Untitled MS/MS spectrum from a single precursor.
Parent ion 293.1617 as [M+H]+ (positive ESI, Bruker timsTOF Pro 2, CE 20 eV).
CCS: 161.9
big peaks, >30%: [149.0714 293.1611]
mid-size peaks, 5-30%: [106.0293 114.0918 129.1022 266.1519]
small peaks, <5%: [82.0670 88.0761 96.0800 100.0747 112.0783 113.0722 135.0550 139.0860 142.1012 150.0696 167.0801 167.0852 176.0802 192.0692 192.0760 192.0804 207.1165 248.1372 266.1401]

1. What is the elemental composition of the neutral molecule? C14H20N4O3
2. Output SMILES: CN1CCOC(CN(CC(N)=O)Cc2ccc(C#N)o2)C1
